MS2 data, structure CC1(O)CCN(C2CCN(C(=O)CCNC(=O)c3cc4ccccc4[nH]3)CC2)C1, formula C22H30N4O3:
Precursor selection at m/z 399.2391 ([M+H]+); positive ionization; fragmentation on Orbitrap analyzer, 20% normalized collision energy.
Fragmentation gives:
124.112 35 C8H14N+
185.165 25 C10H21N2O+
215.082 9 C12H11N2O2+
239.176 3 C13H23N2O2+
316.166 2
381.229 6 C22H29N4O2+
399.239 100 C22H31N4O3+
